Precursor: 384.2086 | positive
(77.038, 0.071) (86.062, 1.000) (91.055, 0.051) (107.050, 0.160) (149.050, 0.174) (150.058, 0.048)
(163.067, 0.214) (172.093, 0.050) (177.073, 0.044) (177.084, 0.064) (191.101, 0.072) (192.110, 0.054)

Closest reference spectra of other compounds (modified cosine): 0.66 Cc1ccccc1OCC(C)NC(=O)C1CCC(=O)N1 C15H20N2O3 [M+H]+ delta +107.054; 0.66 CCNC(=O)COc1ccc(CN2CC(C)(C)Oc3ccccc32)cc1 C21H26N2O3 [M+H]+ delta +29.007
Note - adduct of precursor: [M+H]+
Exact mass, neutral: 383.2009
Chemical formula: C22H26FN3O2
Substructures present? amide, aniline nitrogen, benzene ring, aryl fluoride
Best-matching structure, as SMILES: CCNC(=O)COc1ccc(CN2CCN(C3CC3)c3ccc(F)cc32)cc1
MS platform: Bruker timsTOF Pro 2
Collision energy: 60 eV
CCS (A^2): 275.8
